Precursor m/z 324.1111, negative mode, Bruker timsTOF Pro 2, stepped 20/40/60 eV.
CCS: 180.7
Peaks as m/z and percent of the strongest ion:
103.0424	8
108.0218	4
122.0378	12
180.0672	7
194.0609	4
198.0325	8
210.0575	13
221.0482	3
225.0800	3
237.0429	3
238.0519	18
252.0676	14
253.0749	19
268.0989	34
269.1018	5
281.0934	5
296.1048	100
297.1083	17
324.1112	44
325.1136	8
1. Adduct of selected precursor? [M-H]-
2. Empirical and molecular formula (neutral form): C16H15N5O3
3. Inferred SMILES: COc1cc(OC)cc(C(=O)Nc2cccc(-c3nnn[nH]3)c2)c1
4. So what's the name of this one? 3,5-dimethoxy-N-[3-(1H-1,2,3,4-tetrazol-5-yl)phenyl]benzamide
